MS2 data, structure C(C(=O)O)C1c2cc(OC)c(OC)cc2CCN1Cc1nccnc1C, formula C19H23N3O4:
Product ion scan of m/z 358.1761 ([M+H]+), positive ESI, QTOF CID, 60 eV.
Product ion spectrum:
107.0607 100
176.0717 37
190.0867 27
80.0500 20
146.0630 17
136.0874 14
145.0640 13
282.1241 10
121.0651 9
160.0838 9
Ion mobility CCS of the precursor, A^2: 187.2
